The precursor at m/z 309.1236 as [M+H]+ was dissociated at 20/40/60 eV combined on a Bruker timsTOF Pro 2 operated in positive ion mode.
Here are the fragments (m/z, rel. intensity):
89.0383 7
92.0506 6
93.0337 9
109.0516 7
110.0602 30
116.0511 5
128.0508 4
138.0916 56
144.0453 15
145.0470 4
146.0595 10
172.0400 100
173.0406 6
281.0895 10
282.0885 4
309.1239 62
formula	C18H16N2O3
smiles	CCOc1cccc(NC(=O)c2c[nH]c(=O)c3ccccc23)c1
